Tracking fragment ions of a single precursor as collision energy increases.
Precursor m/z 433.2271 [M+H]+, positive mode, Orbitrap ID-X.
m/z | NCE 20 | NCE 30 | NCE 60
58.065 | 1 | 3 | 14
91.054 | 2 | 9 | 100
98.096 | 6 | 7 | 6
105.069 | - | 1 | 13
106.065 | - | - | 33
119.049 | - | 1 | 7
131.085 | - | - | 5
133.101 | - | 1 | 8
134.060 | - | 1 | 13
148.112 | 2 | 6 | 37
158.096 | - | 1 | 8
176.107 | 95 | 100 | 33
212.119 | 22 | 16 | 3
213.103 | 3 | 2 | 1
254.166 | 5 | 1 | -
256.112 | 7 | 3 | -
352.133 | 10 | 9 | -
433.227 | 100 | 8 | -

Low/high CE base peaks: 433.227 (C22H33N4O3S+) / 91.054 (C7H7+).
Question: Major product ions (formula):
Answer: 212.119 C13H14N3+, 176.107 C11H14NO+, 148.112 C10H14N+, 134.060 C8H8NO+, 106.065 C7H8N+, 91.054 C7H7+, 58.065 C3H8N+
Question: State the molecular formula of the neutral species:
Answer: C22H32N4O3S
Question: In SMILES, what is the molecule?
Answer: Cc1nn(Cc2ccc(C(=O)NC(C)C)cc2)c(C)c1S(=O)(=O)N1CCC(C)CC1
Question: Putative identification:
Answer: 4-({3,5-DIMETHYL-4-[(4-METHYLPIPERIDIN-1-YL)SULFONYL]-1H-PYRAZOL-1-YL}METHYL)-N-(PROPAN-2-YL)BENZAMIDE
